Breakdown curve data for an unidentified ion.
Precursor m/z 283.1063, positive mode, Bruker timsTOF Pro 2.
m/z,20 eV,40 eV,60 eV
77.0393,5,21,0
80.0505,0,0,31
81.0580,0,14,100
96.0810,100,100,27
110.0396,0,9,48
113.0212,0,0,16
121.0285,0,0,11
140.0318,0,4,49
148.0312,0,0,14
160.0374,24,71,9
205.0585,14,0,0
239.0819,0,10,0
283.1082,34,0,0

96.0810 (C6H10N+) dominates at low energy and 81.0580 (C5H7N+) at high energy.
adduct: [M+H-NH3]+
fragments: 239.0819 C12H10F3N2+; 205.0585 C8H8F3N2O+; 160.0374 C7H5F3N+; 110.0396 C6H5FN+; 96.0810 C6H10N+; 81.0580 C5H7N+
formula: C14H16F3N3O
smiles: NC1CC12CC(NC(=O)Cc1cccc(C(F)(F)F)n1)C2
name: N-{1-aminospiro[2.3]hexan-5-yl}-2-[6-(trifluoromethyl)pyridin-2-yl]acetamide
